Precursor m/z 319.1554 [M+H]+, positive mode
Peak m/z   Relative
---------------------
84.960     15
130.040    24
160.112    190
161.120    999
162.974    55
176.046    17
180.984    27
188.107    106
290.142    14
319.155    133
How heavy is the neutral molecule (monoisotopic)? 318.1481
Formula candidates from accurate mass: C19H18N4O (+0.2 ppm), C8H23FN6O4S (-1.3 ppm), C13H23ClF4N2 (-1.5 ppm), C18H22O5 (+4.4 ppm); 19 CHNOPSFCl formulas within 5 ppm
Top-ranked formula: C19H18N4O
Note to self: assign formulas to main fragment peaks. 188.107 C12H14NO+; 161.120 C11H15N+; 160.112 C11H14N+
Compound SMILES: Cc1cc(C)c2c(c1)CCCN2C(=O)c1nnc2ccccc2n1
MS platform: Orbitrap ID-X
Which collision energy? 30% (normalized)
